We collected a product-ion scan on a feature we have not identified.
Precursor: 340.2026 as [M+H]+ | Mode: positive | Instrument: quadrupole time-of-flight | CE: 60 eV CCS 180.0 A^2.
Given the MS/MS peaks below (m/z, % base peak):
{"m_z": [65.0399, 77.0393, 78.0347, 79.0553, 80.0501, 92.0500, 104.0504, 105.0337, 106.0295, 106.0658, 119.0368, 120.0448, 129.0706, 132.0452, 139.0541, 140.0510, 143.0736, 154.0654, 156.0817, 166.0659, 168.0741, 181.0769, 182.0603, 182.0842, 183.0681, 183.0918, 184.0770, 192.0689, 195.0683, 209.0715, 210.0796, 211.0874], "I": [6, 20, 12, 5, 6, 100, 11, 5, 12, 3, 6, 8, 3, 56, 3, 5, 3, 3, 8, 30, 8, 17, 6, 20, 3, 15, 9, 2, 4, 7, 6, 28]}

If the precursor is [M+H]+, then M = 340.2026 - 1.0073 = 339.1953 Da.
Accurate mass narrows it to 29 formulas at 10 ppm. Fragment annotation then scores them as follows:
C20H25N3O2 +1.9 ppm, 98%
C13H22FN9O +6.5 ppm, 73%
C16H21N9 +9.8 ppm, 78%
Alternative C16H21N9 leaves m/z 132.0452 unexplained; C20H25N3O2 annotates it as C8H6NO+.
C20H25N3O2 is favoured by the fragmentation data (+1.9 ppm; RDBE 10).
The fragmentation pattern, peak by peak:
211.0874 C13H11N2O+, loss of C7H15NO
183.0918 C12H11N2+, loss of C8H15NO2
182.0842 C12H10N2+, loss of C8H16NO2
181.0769 C12H9N2+, loss of C8H17NO2
166.0659 C12H8N+, loss of C8H18N2O2
132.0452 C8H6NO+, loss of C12H20N2O
92.0500 C6H6N+, loss of C14H20N2O2
78.0347 C5H4N+, loss of C15H22N2O2
77.0393 C6H5+, loss of C14H21N3O2; phenyl
Rough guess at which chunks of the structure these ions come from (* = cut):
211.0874 *C(=O)c1ccccc1NCc1cccnc1
183.0918 *c1ccccc1NCc1cccnc1
182.0842 *c1ccccc1NCc1cccnc1
181.0769 *c1ccccc1NCc1cccnc1
The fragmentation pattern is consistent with O=C(NCC1CCCCC1O)c1ccccc1NCc1cccnc1, formula C20H25N3O2.
